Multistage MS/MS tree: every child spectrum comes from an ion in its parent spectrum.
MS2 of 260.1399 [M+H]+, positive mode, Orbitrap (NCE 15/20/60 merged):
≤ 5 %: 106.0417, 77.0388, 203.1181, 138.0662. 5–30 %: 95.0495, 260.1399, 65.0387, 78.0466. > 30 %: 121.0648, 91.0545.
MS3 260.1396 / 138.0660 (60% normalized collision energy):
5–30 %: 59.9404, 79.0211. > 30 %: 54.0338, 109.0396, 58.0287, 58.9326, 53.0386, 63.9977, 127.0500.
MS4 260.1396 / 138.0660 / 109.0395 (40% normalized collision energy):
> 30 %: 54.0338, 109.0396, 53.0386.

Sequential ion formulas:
C14H18N3O2+, minus C8H10O gives C6H8N3O+, minus CH3N gives C5H5N2O+
Formula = C14H17N3O2
Smiles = COc1cccc(CN(C)C(=O)c2[nH]ncc2C)c1
